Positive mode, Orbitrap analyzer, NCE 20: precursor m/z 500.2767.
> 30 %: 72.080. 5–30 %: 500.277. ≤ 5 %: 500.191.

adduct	[M+H]+
candidate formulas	C28H33N7O2 (-0.3 ppm), C22H40F3N3O4S (+0.5 ppm), C18H39F2N9OS2 (+1.4 ppm), C27H37F4NO3 (-3.1 ppm); 75 CHNOPSFCl formulas within 5 ppm
formula	C28H33N7O2
class	Organoheterocyclic compounds > Indoles and derivatives > N-alkylindoles
groups	amide; methoxy; tertiary amine; aniline nitrogen; benzene ring; indole; pyrimidine
name	osimertinib
smiles	c1(NC(=O)C=C)cc(Nc2nccc(-c3cn(C)c4ccccc34)n2)c(OC)cc1N(C)CCN(C)C
